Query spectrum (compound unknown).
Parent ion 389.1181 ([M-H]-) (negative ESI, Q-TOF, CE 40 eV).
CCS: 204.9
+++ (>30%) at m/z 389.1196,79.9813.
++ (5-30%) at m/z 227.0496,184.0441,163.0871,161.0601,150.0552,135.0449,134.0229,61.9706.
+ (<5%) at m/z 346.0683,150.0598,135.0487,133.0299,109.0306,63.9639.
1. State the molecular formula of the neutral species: C19H22N2O5S
2. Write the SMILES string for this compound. Cc1cc(C(=O)NC(C)c2ccc3c(c2)OCCO3)cc(S(N)(=O)=O)c1C
3. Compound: N-[1-(2,3-dihydro-1,4-benzodioxin-6-yl)ethyl]-3,4-dimethyl-5-sulfamoylbenzamide
